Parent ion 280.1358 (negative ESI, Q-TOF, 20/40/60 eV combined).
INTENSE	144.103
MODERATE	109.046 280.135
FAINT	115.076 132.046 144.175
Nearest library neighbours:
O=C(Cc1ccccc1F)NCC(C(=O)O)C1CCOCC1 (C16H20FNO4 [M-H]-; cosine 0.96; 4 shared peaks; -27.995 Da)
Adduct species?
[M-H]-
Elemental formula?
C15H20FNO3
Structure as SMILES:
C(C(=O)NCC(CC)(CC)C(=O)O)c1ccccc1F
